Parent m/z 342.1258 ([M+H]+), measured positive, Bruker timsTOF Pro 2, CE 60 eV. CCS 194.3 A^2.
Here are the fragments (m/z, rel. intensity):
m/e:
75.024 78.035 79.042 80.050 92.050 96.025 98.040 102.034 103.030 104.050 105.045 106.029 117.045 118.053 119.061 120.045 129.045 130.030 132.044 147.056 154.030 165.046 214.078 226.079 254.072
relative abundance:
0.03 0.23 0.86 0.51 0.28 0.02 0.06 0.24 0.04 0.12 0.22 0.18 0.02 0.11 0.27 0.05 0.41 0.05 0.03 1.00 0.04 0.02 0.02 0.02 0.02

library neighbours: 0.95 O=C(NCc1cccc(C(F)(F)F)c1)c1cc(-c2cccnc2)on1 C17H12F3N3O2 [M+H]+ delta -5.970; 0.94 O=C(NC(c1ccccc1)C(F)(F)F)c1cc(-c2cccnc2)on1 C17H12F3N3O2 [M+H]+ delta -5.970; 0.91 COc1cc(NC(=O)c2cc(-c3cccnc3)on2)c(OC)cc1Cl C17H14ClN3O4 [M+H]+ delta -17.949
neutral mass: 341.1176
formula: C18H16FN3O3
fragments: 129.045 C8H5N2+; 80.050 C5H6N+; 79.042 C5H5N+
name: N-[5-fluoro-2-(propan-2-yloxy)phenyl]-5-(pyridin-3-yl)-1,2-oxazole-3-carboxamide
smiles: CC(C)Oc1ccc(F)cc1NC(=O)c1cc(-c2cccnc2)on1
